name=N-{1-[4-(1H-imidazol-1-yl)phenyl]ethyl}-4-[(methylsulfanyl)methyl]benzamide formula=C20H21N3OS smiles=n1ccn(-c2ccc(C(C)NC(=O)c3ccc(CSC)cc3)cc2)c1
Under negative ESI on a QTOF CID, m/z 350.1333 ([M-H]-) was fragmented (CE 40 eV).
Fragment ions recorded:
67.0338(2), 137.0419(5) "C8H9S-", 143.0617(100) "C9H7N2-", 159.0666(3) "C10H9NO-"
197.0577(8) "C11H7N3O-", 206.0636(4) "C11H12NOS-", 212.0817(5) "C12H10N3O-", 212.0852(2)
288.1130(18) "C18H14N3O-", 288.1188(3)
